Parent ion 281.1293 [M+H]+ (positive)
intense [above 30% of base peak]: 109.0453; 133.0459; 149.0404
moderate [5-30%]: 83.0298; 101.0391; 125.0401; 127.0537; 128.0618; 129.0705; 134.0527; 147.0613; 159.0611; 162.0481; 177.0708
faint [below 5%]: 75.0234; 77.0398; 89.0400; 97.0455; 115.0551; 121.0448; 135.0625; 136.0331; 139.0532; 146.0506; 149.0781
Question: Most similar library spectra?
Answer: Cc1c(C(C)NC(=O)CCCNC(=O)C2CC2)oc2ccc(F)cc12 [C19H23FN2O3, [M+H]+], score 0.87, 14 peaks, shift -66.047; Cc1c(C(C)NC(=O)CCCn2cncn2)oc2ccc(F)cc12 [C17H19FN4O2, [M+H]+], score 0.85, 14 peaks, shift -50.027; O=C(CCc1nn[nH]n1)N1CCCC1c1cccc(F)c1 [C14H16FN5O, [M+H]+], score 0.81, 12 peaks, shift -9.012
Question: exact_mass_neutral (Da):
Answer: 280.1223
Question: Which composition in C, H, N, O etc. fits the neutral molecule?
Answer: C14H17FN2O3
Question: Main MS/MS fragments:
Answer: 162.0481 C10H7FO+; 149.0404 C9H6FO+; 134.0527 C9H7F+; 133.0459 C9H6F+; 109.0453 C7H6F+
Question: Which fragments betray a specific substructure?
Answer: 109.0453 = fluorobenzyl
Question: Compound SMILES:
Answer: Cc1c(C(C)NC(=O)NCCO)oc2ccc(F)cc12
Question: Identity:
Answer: 1-[1-(5-fluoro-3-methyl-1-benzofuran-2-yl)ethyl]-3-(2-hydroxyethyl)urea
Question: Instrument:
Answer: Bruker timsTOF Pro 2
Question: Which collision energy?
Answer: 60 eV
Question: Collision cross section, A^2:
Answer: 234.1
